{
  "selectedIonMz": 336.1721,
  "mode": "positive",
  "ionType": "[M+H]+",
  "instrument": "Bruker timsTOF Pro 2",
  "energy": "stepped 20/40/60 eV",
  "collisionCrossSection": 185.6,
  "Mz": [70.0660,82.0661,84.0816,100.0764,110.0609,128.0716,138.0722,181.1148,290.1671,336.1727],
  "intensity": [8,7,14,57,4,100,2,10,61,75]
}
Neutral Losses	CH2O2 (formic acid (or H2O + CO)) to 290.1671
Formula	C17H22FN3O3
Smiles	Fc1ccc(N2CCN(C(=O)CN3CCCC3C(=O)O)CC2)cc1
Name	1-{2-[4-(4-fluorophenyl)piperazin-1-yl]-2-oxoethyl}pyrrolidine-2-carboxylic acid
